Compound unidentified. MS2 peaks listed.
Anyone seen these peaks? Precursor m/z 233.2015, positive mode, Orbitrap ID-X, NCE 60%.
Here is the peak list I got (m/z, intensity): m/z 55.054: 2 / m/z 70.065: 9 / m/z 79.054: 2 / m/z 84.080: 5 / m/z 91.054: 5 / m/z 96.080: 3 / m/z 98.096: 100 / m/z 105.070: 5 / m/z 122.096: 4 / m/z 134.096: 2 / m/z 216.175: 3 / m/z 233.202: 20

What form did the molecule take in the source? [M+H]+. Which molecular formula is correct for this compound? C15H24N2. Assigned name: Aloperine. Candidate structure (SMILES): C1=C2CCCNC2C2CC1C1CCCCN1C2. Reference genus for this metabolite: Sophora.
